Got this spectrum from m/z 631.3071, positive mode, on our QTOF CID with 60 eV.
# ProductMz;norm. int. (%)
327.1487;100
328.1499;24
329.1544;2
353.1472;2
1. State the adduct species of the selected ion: [2M+Na]+
2. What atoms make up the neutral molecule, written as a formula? C17H21FN2O2
